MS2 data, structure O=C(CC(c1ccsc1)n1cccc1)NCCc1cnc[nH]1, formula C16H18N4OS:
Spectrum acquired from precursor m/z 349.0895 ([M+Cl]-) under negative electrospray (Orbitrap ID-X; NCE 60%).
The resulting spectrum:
5-30%: 41.9980 [CNO-]; 66.0343 [C4H4N-]; 81.0452 [C4H5N2-]; 93.0452 [C5H5N2-]; 246.0695 | above 30% of base peak: 152.0167
